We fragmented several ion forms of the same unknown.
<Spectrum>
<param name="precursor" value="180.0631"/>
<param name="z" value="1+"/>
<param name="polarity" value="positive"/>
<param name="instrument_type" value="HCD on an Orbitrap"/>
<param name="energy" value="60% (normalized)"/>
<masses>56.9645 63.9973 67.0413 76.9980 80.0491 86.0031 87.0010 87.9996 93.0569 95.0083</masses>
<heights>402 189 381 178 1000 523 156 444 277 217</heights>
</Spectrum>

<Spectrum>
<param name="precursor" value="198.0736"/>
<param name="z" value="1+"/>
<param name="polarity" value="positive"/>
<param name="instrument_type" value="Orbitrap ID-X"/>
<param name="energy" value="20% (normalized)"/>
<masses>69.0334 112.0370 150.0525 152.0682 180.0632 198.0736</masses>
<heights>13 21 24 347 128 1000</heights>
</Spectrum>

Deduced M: 197.0664 from 180.0631 as [M+H-H2O]+; 197.0663 from 198.0736 as [M+H]+.
{"formula": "C7H10F3NO2", "fragments": "from the [M+H]+ precursor, 180.0632 C7H9F3NO+, 152.0682 C6H9F3N+", "smiles": "O=C(O)C1CCN(CC(F)(F)F)C1"}
